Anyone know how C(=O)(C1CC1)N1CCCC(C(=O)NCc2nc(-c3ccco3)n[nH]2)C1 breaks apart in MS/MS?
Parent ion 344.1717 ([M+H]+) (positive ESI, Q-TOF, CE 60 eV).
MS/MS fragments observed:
69.0338:11[C4H5O+] 69.0702:4[C5H9+] 82.0288:2[C4H4NO+] 82.0647:3[C5H8N+] 84.0811:100[C5H10N+] 94.0291:23[C5H4NO+] 110.0600:2[C6H8NO+] 112.0761:48[C6H10NO+] 136.0512:3[C6H6N3O+] 148.0510:55[C7H6N3O+] 165.0783:3[C7H9N4O+]
CCS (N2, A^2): 174.7
